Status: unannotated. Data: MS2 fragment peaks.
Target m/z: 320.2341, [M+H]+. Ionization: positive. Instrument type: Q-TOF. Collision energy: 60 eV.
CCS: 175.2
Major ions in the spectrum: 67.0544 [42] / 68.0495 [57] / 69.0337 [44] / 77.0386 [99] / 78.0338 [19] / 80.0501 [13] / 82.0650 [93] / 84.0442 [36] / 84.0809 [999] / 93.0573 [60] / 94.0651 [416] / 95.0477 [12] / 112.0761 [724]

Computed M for [M+H]+: 320.2341 - 1.0073 = 319.2268
Against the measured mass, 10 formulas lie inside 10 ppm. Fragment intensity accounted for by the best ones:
C11H29N9S +0.5 ppm, 95%
C18H29N3O2 +2.7 ppm, 100%
C13H27F2N7 -8.7 ppm, 95%
Preferred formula C18H29N3O2 -- +2.7 ppm, RDBE 6, strongest fragment support.
Peak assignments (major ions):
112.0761 C6H10NO+, loss of C12H20N2O
94.0651 C6H8N+, loss of C12H22N2O2
93.0573 C6H7N+, loss of C12H23N2O2
84.0809 C5H10N+, loss of C13H20N2O2; tetrahydropyridinium (piperidine type)
82.0650 C5H8N+, loss of C13H22N2O2
77.0386 C6H5+, loss of C12H25N3O2
69.0337 C4H5O+, loss of C14H25N3O
68.0495 C4H6N+, loss of C14H24N2O2
67.0544 C5H7+, loss of C13H23N3O2
Likely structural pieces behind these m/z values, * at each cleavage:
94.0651 *CN(*)CC1CCC1
69.0337 *C(=O)C(C)C
67.0544 *CC1CCC1
Everything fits N-(2-cyanoethyl)-N-(cyclobutylmethyl)-1-(2-methylpropanoyl)piperidine-4-carboxamide, C18H29N3O2, SMILES CC(C)C(=O)N1CCC(C(=O)N(CCC#N)CC2CCC2)CC1.
